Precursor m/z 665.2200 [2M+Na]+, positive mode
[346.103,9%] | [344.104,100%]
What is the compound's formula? C15H19N3O3S. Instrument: Bruker timsTOF Pro 2. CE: 40 eV. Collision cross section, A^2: 260.8.
